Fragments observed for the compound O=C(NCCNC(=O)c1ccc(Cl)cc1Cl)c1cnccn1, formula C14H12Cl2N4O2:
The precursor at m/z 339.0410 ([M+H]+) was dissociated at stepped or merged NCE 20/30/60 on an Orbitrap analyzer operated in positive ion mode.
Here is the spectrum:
# over 30%
149.082 [C7H9N4+]; 172.955 [C7H3Cl2O+]
# 5 to 30%
150.066 [C7H8N3O+]; 215.998 [C9H8Cl2NO+]; 321.031 [C14H11Cl2N4O+]; 339.041 [C14H13Cl2N4O2+]
# up to 5%
97.039 [C4H5N2O+]; 106.040 [C5H4N3+]; 125.034
